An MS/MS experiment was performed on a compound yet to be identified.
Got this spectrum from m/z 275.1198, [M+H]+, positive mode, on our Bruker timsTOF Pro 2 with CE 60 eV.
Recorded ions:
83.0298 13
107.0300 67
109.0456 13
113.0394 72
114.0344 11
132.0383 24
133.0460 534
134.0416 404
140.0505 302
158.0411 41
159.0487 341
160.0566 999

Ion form [M+H]+; neutral M computed as 275.1198 - 1.0073 = 274.1125.
Accurate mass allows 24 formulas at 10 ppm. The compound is C15H15FN2O2 (+2.8 ppm, 9 rings plus double bonds).
Annotated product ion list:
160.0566 C10H7FN+, loss of C5H9NO2
159.0487 C10H6FN+, loss of C5H10NO2
158.0411 C10H5FN+, loss of C5H11NO2
Structural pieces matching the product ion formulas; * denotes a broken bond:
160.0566 *Cc1ccc(F)c2cccnc12
159.0487 *Cc1ccc(F)c2cccnc12
158.0411 *Cc1ccc(F)c2cccnc12
Everything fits (2R)-1-[(5-fluoroquinolin-8-yl)methyl]pyrrolidine-2-carboxylic acid, C15H15FN2O2, SMILES O=C(O)C1CCCN1Cc1ccc(F)c2cccnc12.
